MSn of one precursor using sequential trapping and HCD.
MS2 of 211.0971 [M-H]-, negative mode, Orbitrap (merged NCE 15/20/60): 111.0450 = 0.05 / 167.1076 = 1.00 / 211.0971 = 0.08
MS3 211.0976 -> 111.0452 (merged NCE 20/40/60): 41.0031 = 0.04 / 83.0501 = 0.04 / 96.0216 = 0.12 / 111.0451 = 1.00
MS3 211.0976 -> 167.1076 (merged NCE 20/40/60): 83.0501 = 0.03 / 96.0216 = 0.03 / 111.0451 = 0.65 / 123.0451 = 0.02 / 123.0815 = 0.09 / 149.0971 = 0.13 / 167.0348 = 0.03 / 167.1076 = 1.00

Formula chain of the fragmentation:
C11H15O4- -(C5H8O2)-> C6H7O2-
C11H15O4- -(CO2)-> C10H15O2-
{"formula": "C11H16O4", "class": "Fatty Acyls / Fatty acids and conjugates", "name": "(2E,4E)-3,5,7-Trimethylocta-2,4-dienedioic acid", "smiles": "CC(CC(C)=CC(C)=CC(=O)O)C(=O)O"}
